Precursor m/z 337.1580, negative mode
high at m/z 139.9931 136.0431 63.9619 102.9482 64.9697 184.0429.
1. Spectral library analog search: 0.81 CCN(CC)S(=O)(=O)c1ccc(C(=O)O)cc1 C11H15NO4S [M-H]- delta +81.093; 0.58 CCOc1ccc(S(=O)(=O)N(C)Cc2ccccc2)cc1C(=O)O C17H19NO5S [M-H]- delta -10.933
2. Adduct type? [M-H]-
3. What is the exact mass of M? 338.1664
4. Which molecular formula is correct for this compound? C17H26N2O3S
5. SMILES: CCN(CC)S(=O)(=O)c1ccc(C(=O)NC2CCCCC2)cc1
6. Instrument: Orbitrap ID-X
7. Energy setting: NCE 60%
